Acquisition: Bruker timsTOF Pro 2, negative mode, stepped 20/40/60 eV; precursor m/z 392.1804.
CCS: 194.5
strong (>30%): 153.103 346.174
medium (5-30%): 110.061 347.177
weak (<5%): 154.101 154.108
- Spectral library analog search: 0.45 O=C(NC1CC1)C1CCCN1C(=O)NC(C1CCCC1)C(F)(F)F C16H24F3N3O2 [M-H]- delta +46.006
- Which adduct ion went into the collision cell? [M+HCOO]-
- Neutral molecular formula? C16H24F3N3O2
- Label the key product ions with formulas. 346.174 C16H23F3N3O2-; 153.103 C8H13N2O-; 110.061 C6H8NO-
- Annotated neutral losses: CH2O2 (formic acid from the adduct) to 346.174
- Deduced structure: NC(=O)C12CCCC1CN(C(=O)NC(C1CCCC1)C(F)(F)F)C2
